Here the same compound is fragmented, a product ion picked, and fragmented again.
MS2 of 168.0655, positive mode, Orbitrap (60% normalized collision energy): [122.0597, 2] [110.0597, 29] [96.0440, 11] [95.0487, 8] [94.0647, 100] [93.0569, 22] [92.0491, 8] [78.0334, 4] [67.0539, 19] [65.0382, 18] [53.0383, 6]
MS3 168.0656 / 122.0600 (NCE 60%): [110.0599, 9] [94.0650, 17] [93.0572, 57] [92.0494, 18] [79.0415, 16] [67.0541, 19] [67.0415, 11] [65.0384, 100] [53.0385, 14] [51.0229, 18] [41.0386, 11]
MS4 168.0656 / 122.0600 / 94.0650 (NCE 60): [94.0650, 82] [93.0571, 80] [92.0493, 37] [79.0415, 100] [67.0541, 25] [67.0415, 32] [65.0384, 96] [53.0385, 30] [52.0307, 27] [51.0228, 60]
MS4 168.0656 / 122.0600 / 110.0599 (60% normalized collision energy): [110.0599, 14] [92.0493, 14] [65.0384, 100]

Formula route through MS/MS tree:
C8H10NO3+, minus CH2O2 gives C7H8NO+, minus CO gives C6H8N+
C8H10NO3+, minus CH2O2 gives C7H8NO+, minus C gives C6H8NO+
{"adduct": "[M+H]+", "formula": "C8H9NO3", "smiles": "Cc1ccn(CC(=O)O)c(=O)c1"}
